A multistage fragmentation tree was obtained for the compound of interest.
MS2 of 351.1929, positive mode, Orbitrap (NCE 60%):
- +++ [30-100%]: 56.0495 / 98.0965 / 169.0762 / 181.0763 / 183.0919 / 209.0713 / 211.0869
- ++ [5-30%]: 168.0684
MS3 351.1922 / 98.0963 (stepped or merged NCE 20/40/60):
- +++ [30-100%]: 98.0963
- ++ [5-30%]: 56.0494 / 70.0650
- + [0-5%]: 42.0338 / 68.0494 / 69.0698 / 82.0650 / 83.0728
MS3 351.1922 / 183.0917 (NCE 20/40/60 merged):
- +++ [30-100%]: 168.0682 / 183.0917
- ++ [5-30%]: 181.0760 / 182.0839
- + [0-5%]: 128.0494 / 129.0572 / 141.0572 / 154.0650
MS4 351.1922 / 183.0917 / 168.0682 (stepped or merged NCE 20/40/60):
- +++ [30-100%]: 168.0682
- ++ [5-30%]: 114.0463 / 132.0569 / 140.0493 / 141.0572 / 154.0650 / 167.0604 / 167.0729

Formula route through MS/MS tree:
C19H23N6O+, minus C13H11N5O gives C6H12N+
Q: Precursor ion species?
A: [M+H]+
Q: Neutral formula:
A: C19H22N6O
Q: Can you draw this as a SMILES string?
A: Cc1c(C(=O)N2CCC(C)(CN)C2)nnn1-c1ccc2ncccc2c1
